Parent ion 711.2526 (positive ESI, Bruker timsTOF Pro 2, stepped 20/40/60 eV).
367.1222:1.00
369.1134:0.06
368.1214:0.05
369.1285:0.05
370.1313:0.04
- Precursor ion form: [2M+Na]+
- Exact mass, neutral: 344.1307
- Formula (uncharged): C17H20N4O2S
- Unsaturation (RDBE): 10
